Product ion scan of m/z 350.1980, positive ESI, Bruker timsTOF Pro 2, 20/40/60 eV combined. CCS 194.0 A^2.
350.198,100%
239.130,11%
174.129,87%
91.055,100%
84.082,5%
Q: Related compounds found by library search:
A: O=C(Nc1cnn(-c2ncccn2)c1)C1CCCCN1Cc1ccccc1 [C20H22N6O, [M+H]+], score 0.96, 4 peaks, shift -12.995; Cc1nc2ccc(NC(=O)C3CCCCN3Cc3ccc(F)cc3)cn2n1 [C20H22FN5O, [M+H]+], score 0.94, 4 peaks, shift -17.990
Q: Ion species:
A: [M+H]+
Q: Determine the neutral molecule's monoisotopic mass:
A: 349.1903
Q: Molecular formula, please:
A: C20H23N5O
Q: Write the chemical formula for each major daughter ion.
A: 174.129 C12H16N+; 91.055 C7H7+; 84.082 C5H10N+
Q: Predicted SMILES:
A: Cc1nc2ccc(NC(=O)C3CCCCN3Cc3ccccc3)cn2n1
